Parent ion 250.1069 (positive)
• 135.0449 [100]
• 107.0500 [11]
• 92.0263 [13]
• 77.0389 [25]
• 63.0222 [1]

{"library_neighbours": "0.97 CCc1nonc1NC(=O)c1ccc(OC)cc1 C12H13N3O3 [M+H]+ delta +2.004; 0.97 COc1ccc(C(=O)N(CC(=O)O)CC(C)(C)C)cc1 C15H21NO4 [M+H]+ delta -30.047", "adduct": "[M+H]+", "candidate_formulas": "C11H17F2NOS (-1.1 ppm), C13H15NO4 (-1.9 ppm), C14H11N5 (-7.3 ppm); 10 CHNOPSFCl formulas within 10 ppm", "formula": "C13H15NO4", "fragments": "135.0449 C8H7O2+; 92.0263 C6H4O+; 77.0389 C6H5+", "diagnostic_ions": "135.0449 = methylenedioxybenzyl or methoxybenzoyl, 77.0389 = phenyl", "groups": "carboxylic acid, amide, methoxy, benzene ring, pyrrolidine", "smiles": "COc1ccc(C(=O)N2CCCC2C(=O)O)cc1", "instrument": "Bruker timsTOF Pro 2", "collision_energy": "20/40/60 eV combined", "ccs": "152.8"}
